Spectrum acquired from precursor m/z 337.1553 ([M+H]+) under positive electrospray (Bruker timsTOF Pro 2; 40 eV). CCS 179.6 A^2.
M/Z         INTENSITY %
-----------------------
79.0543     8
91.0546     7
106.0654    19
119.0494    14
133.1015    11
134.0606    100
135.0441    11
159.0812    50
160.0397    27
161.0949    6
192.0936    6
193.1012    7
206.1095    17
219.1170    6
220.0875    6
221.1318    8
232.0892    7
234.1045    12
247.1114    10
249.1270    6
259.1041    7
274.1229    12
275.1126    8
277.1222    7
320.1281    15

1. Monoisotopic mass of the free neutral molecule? 336.1474
2. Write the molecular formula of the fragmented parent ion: C20H21N2O3+
3. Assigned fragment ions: 320.1281 C20H18NO3+; 160.0397 C9H6NO2+; 159.0812 C11H11O+; 134.0606 C8H8NO+; 106.0654 C7H8N+
4. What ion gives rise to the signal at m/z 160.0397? C9H6NO2+
5. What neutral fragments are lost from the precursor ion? H3N (ammonia) to 320.1281
6. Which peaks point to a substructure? 91.0546 = benzyl/tropylium
7. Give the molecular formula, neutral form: C20H20N2O3
8. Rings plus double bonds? 12
9. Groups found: amide, benzene ring, furan
10. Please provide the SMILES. Cc1ccc2c(CC(=O)NCc3cccc(C(N)=O)c3)coc2c1C
